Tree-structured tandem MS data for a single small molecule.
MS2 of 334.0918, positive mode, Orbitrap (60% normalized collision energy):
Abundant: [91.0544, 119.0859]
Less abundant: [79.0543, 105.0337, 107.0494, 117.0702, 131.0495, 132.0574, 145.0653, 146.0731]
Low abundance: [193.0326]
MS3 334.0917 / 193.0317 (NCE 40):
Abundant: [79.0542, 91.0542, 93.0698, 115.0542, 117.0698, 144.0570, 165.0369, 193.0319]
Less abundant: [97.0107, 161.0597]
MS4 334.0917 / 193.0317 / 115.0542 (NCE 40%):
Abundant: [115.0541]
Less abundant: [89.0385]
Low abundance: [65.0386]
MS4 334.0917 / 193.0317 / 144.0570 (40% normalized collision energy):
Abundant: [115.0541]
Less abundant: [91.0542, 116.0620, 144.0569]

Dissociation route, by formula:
C14H18F2NO4S+, minus C4H9F2NO2 gives C10H9O2S+, minus CH2O2S gives C9H7+
adduct: [M+H]+
formula: C14H17F2NO4S
smiles: CC1(C)Cc2cccc(S(=O)(=O)N3CC(OC(F)F)C3)c2O1
name: 3-(difluoromethoxy)-1-[(2,2-dimethyl-2,3-dihydro-1-benzofuran-7-yl)sulfonyl]azetidine
